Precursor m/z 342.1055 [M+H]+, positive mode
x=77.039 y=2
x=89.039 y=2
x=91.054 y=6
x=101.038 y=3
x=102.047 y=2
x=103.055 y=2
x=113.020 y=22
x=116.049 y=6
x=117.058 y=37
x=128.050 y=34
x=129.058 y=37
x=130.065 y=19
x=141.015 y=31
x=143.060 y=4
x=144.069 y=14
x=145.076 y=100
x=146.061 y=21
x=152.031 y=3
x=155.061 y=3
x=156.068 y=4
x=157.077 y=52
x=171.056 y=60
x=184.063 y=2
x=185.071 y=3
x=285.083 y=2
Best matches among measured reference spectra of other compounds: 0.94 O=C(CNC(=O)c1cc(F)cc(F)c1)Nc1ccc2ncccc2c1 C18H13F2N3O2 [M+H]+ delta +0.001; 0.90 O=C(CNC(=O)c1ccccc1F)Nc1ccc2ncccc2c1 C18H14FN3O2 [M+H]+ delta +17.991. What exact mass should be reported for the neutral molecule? 341.0976. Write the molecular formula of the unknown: C18H13F2N3O2. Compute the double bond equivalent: 13. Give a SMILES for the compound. Fc1cc(C(=O)NCC(=O)Nc2ccc3ncccc3c2)ccc1F. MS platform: Bruker timsTOF Pro 2. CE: 60 eV. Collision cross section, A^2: 185.8.
